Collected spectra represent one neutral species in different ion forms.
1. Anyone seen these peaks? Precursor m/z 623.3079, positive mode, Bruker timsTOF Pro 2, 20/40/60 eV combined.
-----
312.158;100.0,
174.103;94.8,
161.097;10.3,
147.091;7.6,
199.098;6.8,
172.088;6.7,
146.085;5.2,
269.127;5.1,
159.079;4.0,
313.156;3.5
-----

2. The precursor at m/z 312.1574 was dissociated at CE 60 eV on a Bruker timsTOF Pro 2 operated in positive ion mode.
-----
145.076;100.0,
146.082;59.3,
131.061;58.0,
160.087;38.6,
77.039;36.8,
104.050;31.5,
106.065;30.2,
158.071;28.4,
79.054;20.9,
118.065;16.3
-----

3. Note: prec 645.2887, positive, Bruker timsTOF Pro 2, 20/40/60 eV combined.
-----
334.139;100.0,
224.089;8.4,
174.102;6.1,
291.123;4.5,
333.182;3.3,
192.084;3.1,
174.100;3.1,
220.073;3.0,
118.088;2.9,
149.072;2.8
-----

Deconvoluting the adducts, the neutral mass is 311.1503 from 623.3079 as [2M+H]+; 311.1501 from 312.1574 as [M+H]+; 311.1497 from 645.2887 as [2M+Na]+.
Q: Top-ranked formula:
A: C15H17N7O
Q: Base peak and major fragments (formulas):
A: from the [2M+Na]+ precursor, 334.139 C15H17N7NaO+, 174.102 C10H12N3+
Q: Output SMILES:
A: Cc1ccc(NCc2noc(C3CC3)n2)cc1-n1nnnc1C
